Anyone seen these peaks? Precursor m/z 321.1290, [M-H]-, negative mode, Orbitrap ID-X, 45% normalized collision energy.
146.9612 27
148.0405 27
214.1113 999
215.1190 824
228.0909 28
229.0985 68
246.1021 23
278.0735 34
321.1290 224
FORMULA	C16H22N2O3S
FRAGMENTS	278.0735 C13H14N2O3S-; 215.1190 C13H15N2O-; 214.1113 C13H14N2O-
SMILES	CC(C)S(=O)(=O)Nc1ccc2c(c1)CN(C(=O)C1CC1)CC2
